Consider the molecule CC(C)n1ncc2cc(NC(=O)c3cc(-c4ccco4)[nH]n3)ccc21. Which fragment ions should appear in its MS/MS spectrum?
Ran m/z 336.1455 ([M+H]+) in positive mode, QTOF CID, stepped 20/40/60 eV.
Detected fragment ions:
m/z	intensity	annotation
336.1461	701	C18H18N5O2+
294.0989	269	C15H12N5O2+
176.1190	71	C10H14N3+
161.0353	999	C8H5N2O2+
134.0718	154	C7H8N3+
106.0293	141
105.0338	126
77.0389	94	C6H5+
Collision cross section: 188.0
